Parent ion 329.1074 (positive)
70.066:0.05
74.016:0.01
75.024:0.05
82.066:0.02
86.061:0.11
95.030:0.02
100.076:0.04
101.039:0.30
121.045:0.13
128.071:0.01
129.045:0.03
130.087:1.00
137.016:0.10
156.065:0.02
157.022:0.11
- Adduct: [M+H]+
- Neutral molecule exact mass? 328.0990
- From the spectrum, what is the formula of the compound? C15H18ClFN2O3
- Which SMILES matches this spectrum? CC(NC(=O)N1CC2COCC(C1)O2)c1ccc(F)cc1Cl
- Instrument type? Bruker timsTOF Pro 2
- CE: 60 eV
- Collision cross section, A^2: 170.3
